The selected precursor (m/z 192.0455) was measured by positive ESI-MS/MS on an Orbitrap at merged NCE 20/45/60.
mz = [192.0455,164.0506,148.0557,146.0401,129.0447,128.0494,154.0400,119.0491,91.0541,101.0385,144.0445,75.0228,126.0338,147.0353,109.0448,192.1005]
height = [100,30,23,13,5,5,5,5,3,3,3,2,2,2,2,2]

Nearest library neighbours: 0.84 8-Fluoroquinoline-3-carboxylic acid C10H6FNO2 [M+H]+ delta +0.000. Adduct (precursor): [M+H]+. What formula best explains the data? C10H6FNO2. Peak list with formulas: 164.0506 C9H7FNO+, 148.0557 C9H7FN+, 146.0401 C9H5FN+, 128.0494 C9H6N+. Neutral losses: CO (carbon monoxide) to 164.0506, CO2 (carbon dioxide) to 148.0557, CH2O2 (formic acid (or H2O + CO)) to 146.0401. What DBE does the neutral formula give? 8. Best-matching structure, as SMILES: c1c(C(=O)O)cnc2ccc(F)cc12.
